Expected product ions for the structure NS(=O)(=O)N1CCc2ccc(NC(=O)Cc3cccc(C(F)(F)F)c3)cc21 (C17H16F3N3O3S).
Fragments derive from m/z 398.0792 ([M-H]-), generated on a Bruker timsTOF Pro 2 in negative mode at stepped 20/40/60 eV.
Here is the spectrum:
```
(398.0798 | 999) (C17H15F3N3O3S-)
(77.9666 | 718) (NO2S-)
(185.0226 | 230) (C9H4F3O-)
(212.0495 | 69) (C8H10N3O2S-)
(159.0432 | 64) (C8H6F3-)
(238.0300 | 54)
(133.0770 | 47) (C8H9N2-)
(78.9741 | 27) (HNO2S-)
(319.1078 | 26) (C17H14F3N2O-)
```
